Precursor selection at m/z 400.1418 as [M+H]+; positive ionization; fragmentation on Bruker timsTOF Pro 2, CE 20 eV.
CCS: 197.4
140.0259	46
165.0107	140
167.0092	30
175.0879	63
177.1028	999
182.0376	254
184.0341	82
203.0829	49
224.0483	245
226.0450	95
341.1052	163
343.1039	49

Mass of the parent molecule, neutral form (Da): 399.1350. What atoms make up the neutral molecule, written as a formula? C21H22ClN3O3. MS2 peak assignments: 341.1052 C19H18ClN2O2+, 224.0483 C11H11ClNO2+, 182.0376 C9H9ClNO+, 177.1028 C10H13N2O+, 165.0107 C9H6ClO+. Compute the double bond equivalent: 12. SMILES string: CC(=O)NC(CC(=O)Nc1ccc2c(c1)CCN2C(C)=O)c1ccc(Cl)cc1.
